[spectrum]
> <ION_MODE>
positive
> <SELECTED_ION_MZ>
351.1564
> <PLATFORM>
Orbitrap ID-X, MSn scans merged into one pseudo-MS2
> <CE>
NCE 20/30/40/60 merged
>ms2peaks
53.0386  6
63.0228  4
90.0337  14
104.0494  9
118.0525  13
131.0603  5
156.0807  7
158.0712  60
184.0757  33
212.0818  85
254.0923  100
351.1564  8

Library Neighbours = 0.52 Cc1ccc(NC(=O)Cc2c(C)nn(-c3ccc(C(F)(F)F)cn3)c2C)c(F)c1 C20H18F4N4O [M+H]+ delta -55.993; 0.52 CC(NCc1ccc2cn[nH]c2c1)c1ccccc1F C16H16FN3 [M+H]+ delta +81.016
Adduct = [M+H]+
Formula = C18H18N6O2
Fragments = 254.0923 C14H12N3O2+; 212.0818 C12H10N3O+; 158.0712 C9H8N3+
Groups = amide, benzene ring, pyrazole, pyrimidine
Name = EiM08-38283
Smiles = Cc1nc2c3ccccc3[nH]n2c(=O)c1CCC(=O)Nc1cnn(C)c1
